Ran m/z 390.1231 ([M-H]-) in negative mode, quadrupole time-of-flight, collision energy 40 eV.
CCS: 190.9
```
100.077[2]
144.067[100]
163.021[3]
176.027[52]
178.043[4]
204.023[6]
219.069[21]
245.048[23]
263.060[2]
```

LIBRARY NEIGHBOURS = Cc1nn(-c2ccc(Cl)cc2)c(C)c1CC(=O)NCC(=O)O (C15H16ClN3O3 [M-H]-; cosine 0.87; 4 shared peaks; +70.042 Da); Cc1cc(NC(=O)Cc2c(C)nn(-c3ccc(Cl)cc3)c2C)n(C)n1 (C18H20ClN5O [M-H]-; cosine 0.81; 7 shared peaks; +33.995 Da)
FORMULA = C19H22ClN3O4
FRAGMENTS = 245.048 C13H10ClN2O-, 219.069 C12H12ClN2-, 176.027 C10H7ClN-, 144.067 C6H10NO3-
SMILES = Cc1nn(-c2ccc(Cl)cc2)c(C)c1CC(=O)N1CCOC(CC(=O)O)C1
